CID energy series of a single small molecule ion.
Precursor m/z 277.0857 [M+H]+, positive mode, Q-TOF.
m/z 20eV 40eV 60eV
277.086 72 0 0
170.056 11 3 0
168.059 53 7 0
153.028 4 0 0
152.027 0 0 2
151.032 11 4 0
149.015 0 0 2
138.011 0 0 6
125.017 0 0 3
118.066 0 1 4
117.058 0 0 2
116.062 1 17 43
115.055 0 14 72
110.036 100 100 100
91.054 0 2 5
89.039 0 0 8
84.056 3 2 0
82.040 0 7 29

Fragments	168.059 C9H11ClN+; 151.032 C9H8Cl+; 116.062 C9H8+; 115.055 C9H7+; 110.036 C4H4N3O+; 82.040 C3H4N3+
Formula	C13H13ClN4O
Smiles	O=C(Nc1cn[nH]c1)NC1(c2cccc(Cl)c2)CC1
